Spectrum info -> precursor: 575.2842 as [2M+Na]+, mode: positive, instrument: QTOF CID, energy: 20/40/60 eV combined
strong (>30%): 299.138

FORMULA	C15H20N2O3
FRAGMENTS	299.138 C15H20N2NaO3+
